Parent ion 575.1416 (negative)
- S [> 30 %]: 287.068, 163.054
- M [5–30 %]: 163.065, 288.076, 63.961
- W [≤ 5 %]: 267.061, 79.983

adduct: [2M-H]-
neutral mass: 288.0755
formula: C9H15F3N2O3S
fragments: 163.054 C5H11N2O2S-, 63.961 O2S-
smiles: C1(S(N)(=O)=O)CCCN(C(=O)CCC(F)(F)F)C1
name: 1-(4,4,4-trifluorobutanoyl)piperidine-3-sulfonamide
instrument: Bruker timsTOF Pro 2
collision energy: 20/40/60 eV combined
ccs: 219.6
